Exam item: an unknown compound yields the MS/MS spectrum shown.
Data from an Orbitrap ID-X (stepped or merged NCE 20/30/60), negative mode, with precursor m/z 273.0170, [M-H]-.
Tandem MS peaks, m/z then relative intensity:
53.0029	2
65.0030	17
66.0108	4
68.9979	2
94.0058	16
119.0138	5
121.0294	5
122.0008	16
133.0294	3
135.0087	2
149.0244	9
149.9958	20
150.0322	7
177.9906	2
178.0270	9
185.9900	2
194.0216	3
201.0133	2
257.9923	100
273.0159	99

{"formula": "C11H11ClO6", "groups": "lactone; phenol; alcohol; methoxy; benzene ring; aryl chloride", "smiles": "COc1c(O)c(Cl)c2c(c1O)C(=O)OC(C)C2O"}
